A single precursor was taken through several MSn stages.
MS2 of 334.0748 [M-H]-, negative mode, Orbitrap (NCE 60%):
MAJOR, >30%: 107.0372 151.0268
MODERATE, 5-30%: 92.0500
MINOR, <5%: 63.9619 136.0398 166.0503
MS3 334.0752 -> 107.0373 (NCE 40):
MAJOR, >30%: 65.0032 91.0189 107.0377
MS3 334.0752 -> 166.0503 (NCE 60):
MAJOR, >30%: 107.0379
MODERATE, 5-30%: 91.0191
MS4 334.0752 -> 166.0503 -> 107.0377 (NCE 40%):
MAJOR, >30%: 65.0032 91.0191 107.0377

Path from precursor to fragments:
C16H16NO5S- -(C10H11O4S)-> C6H5NO-
C16H16NO5S- -(C8H8O2S)-> C8H8NO3- -(C2H3O2)-> C6H5NO-
1. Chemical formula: C16H17NO5S
2. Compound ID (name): 4-methoxy-3-(2-phenylethanesulfonamido)benzoic acid
3. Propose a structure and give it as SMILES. COc1ccc(C(=O)O)cc1NS(=O)(=O)CCc1ccccc1
